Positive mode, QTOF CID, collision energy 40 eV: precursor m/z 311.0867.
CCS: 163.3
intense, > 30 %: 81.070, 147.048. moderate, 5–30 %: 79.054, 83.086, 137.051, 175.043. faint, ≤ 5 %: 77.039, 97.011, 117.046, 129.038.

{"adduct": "[M+H]+", "formula": "C14H15FN2O3S", "fragments": "147.048 C6H11O2S+; 137.051 C7H6FN2+; 81.070 C6H9+", "diagnostic_ions": "77.039 = phenyl", "groups": "sulfone; benzene ring; aryl fluoride", "smiles": "O=S1(=O)CCCC(Cc2nc(-c3ccccc3F)no2)C1"}
